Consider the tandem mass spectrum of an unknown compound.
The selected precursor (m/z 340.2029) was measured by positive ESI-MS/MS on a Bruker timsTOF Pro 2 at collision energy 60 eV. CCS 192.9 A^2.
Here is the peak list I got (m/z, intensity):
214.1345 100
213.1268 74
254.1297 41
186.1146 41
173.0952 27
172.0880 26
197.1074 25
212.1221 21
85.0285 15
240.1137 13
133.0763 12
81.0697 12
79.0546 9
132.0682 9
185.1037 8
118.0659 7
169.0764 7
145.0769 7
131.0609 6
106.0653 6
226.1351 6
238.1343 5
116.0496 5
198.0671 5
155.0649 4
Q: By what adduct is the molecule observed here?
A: [M+H]+
Q: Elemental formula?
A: C20H25N3O2
Q: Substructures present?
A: amide, benzene ring, imidazole
Q: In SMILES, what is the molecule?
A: O=C(CCC1CCCO1)Nc1cccc(-c2cn3c(n2)CCCC3)c1
